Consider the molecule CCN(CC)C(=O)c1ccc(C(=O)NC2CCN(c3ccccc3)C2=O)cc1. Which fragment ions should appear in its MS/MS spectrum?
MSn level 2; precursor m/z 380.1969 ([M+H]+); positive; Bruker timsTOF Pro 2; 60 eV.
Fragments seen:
# S [> 30 %]
77.0391 [C6H5+]	104.0261	105.0340 [C7H5O+]	105.0706 [C8H9+]
# M [5–30 %]
118.0655 [C8H8N+]	119.0733 [C8H9N+]	132.0809 [C9H10N+]	133.0891 [C9H11N+]	147.0682 [C9H9NO+]	148.1124 [C10H14N+]	161.0847 [C10H11NO+]	204.1025 [C12H14NO2+]
